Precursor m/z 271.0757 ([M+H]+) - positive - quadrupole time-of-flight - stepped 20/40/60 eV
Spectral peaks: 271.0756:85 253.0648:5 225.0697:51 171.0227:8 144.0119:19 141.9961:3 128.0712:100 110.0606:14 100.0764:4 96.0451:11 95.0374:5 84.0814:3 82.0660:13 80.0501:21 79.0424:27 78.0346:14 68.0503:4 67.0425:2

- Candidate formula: C11H14N2O4S
- What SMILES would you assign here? S(=O)(=O)(c1cccnc1)N1CCCC(C(=O)O)C1
